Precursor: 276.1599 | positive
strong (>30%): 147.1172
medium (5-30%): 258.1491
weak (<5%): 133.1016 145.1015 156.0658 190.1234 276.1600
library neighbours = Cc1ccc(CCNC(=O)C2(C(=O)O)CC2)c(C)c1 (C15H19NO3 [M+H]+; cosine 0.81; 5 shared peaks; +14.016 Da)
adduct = [M+H]+
formula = C16H21NO3
fragments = 258.1491 C16H20NO2+; 147.1172 C11H15+
rdbe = 7
smiles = Cc1cc(C)c(CCNC(=O)C2(C(=O)O)CC2)c(C)c1
instrument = Bruker timsTOF Pro 2
collision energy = 20 eV
ccs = 161.5
